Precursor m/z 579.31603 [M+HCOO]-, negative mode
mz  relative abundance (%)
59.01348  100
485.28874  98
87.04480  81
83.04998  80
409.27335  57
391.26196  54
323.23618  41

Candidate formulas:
C25H48FN4O3PS (+1.8 ppm), C30H46O8 (-2.7 ppm), C31H50O3S2 (-4.3 ppm); 94 CHNOPSFCl formulas within 5 ppm
Empirical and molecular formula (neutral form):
C30H46O8
The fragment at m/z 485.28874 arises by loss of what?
C2H6O4
Substructure-indicative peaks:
59.01348 = acetate or sugar cross-ring ion
Identify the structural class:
Lipids and lipid-like molecules > Prenol lipids > Sesterterpenoids
Q: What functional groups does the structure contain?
carboxylic acid, alcohol
Structure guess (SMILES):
CC1(CO)CC(O)C2(C(=O)O)CCC34CC3(C=CC3C5(C)C(O)C(O)C(O)C(C)(CO)C5CCC34C)C2C1
Instrument:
Orbitrap ID-X
Energy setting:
NCE 60%
